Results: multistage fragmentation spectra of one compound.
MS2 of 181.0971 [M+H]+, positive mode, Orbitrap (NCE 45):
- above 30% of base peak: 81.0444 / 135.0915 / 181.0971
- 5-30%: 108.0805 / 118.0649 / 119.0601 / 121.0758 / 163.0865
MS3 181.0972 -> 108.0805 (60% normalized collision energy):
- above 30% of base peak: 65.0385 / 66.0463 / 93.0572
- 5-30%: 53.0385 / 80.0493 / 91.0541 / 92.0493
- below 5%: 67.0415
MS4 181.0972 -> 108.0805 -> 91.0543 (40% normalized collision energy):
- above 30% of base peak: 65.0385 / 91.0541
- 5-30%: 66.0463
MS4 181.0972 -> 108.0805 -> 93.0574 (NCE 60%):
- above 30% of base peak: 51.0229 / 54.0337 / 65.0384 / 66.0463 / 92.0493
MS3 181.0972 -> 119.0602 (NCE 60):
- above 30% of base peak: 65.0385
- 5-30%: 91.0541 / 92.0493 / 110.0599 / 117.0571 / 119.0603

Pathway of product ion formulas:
C9H13N2O2+ -(C2H6O2)-> C7H7N2+
From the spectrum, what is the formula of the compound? C9H12N2O2. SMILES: O=C(O)CC1CCn2cncc2C1.
